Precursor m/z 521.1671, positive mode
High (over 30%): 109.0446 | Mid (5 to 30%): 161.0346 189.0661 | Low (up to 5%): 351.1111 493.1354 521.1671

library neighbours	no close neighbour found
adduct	[M+H]+
neutral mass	520.1581
formula	C27H25FN4O4S
fragments	109.0446 C7H6F+
class	Benzenoids > Benzene and substituted derivatives > Benzoic acids and derivatives
smiles	CCOC(=O)c1ccc(-n2cc(Cc3cnc(OCC)nc3)c(=O)nc2SCc2ccc(F)cc2)cc1
instrument	Orbitrap ID-X
collision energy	30% (normalized)
